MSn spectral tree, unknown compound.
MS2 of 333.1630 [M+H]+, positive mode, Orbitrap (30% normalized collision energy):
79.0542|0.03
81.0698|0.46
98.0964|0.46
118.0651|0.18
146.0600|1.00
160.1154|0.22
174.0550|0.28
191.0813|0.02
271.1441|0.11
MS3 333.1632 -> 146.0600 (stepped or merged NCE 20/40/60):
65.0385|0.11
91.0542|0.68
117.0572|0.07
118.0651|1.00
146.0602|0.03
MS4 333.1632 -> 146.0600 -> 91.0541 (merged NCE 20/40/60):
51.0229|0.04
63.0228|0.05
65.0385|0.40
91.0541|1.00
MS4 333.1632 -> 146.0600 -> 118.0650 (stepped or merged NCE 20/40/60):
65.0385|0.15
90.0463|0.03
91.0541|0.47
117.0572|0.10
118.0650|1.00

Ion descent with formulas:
C18H25N2O2S+ -(C9H17NOS)-> C9H8NO+ -(C2HNO)-> C7H7+
C18H25N2O2S+ -(C9H17NOS)-> C9H8NO+ -(CO)-> C8H8N+
Formula	C18H24N2O2S
Smiles	CCSC1CCCCN(C(=O)CN2C(=O)Cc3ccccc32)C1
